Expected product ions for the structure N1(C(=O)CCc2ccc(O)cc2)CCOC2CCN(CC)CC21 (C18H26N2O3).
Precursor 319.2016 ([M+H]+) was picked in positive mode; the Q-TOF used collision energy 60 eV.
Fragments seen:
strong (>30%): 77.037 110.095
medium (5-30%): 150.130 245.019
